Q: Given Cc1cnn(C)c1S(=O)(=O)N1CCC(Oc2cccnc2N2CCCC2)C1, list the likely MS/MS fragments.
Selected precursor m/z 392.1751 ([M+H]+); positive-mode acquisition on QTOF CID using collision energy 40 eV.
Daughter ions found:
**s above 30% of base peak** 165.1031 [C9H13N2O+]
**m 5-30%** 392.1754 [C18H26N5O3S+],123.0561 [C6H7N2O+],159.0230,163.0869 [C9H11N2O+],164.0944
**w below 5%** 111.0558,136.0637,122.0606 [C7H8NO+],109.0524
CCS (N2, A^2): 185.2
